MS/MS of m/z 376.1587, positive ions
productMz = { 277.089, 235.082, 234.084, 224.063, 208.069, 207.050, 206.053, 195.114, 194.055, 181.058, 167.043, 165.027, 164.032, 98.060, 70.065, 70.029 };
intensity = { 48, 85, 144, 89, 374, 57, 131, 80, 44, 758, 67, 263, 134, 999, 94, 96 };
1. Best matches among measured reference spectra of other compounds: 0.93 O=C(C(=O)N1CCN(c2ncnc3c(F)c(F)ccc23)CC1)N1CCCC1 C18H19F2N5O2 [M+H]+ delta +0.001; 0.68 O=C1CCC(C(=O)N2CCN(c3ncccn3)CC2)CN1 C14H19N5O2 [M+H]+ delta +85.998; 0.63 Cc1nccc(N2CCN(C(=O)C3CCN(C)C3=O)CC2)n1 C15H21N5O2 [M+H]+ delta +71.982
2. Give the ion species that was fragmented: [M+H]+
3. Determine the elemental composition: C18H19F2N5O2
4. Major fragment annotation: 234.084 C12H10F2N3+; 208.069 C10H8F2N3+; 206.053 C10H6F2N3+; 165.027 C8H3F2N2+; 98.060 C5H8NO+
5. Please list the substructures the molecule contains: amide; benzene ring; piperazine; pyrrolidine; pyrimidine; aryl fluoride
6. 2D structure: O=C(C(=O)N1CCN(c2ncnc3cc(F)c(F)cc23)CC1)N1CCCC1
7. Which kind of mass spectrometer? Bruker timsTOF Pro 2
8. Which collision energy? 60 eV
9. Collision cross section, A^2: 182.1
